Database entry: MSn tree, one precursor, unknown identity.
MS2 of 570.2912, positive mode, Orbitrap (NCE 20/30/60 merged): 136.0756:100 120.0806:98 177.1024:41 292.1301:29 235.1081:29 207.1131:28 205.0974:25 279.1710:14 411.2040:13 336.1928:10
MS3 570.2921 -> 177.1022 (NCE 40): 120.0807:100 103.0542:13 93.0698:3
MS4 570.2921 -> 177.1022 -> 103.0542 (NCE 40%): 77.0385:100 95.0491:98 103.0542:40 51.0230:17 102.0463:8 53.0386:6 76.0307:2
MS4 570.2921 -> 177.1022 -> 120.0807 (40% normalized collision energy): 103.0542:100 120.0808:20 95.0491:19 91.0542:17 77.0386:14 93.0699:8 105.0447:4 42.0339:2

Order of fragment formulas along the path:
C29H40N5O7+ -(C19H27N3O6)-> C10H13N2O+ -(C2H6N2O)-> C8H7+
C29H40N5O7+ -(C19H27N3O6)-> C10H13N2O+ -(C2H3NO)-> C8H10N+
ADDUCT: [M+H]+
FORMULA: C29H39N5O7
CLASS: Carboxylic acids and derivatives / Amino acids, peptides, and analogues
NAME: DADLE
SMILES: NC(Cc1ccc(O)cc1)C(=O)NC(C)C(=O)NCC(=O)NC(Cc1ccccc1)C(=O)NC(CC(C)C)C(=O)O
